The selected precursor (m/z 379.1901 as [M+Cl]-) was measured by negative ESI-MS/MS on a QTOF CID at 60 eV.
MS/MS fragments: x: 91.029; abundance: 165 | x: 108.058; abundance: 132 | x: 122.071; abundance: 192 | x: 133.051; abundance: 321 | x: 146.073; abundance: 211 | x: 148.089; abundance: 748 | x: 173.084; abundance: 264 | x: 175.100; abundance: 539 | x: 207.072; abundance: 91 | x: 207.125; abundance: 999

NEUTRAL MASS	344.2212
PRECURSOR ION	C19H28ClN4O2-
FRAGMENTS	207.125 C10H15N4O-, 173.084 C9H9N4-, 148.089 C8H10N3-, 146.073 C8H8N3-, 133.051 C6H5N4-
FORMULA	C19H28N4O2
RDBE	8
SMILES	COC1CC(c2nc(C3CC3)n[nH]2)N(C(=O)C=C2CCC(C)CC2)C1
